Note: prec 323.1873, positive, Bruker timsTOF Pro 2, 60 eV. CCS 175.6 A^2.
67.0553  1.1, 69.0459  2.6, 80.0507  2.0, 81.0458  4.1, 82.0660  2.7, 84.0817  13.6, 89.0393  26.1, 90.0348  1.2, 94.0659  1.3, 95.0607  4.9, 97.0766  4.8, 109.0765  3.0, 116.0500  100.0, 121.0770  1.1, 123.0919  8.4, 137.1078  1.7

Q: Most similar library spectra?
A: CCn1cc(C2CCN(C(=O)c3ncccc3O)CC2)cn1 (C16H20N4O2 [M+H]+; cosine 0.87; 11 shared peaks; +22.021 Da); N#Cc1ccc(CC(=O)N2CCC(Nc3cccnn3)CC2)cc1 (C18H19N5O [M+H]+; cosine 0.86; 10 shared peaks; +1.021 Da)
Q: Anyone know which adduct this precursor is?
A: [M+H]+
Q: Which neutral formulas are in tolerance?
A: C19H22N4O (+2.1 ppm), C17H27N2O2P (-3.1 ppm), C15H30O5S (-4.3 ppm), C18H26O5 (+6.2 ppm), C16H32ClO2P (-8.8 ppm); 25 CHNOPSFCl formulas within 10 ppm
Q: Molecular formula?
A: C19H22N4O
Q: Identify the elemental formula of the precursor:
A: C19H23N4O+
Q: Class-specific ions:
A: 84.0817 = tetrahydropyridinium (piperidine type)
Q: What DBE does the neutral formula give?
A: 11
Q: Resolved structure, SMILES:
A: c1(C#N)ccc(CC(=O)N2CCC(c3cnn(CC)c3)CC2)cc1
